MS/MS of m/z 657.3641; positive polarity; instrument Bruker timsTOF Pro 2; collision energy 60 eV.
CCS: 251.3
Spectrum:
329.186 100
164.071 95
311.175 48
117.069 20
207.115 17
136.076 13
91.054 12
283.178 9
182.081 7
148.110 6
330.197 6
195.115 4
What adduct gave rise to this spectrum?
[2M+H]+
Predicted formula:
C19H24N2O3
Anything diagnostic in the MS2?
91.054 = benzyl/tropylium
Candidate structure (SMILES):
CC(C)c1cc(C(=O)N(C)CC(O)Cc2ccccc2)cc(O)n1
